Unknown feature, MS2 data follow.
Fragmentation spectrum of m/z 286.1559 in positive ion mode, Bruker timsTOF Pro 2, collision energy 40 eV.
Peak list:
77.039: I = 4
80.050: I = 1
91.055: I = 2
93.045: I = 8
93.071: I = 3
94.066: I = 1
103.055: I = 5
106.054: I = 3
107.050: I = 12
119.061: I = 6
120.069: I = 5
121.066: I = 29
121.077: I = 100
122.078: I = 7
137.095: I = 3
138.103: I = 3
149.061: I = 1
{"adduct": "[M+H]+", "neutral_mass": "285.1477", "diagnostic_ions": "91.055 = benzyl/tropylium; 77.039 = phenyl", "formula": "C16H19N3O2", "rdbe": "9", "smiles": "Cc1nccnc1C(C)NC(=O)CCc1cccc(O)c1"}
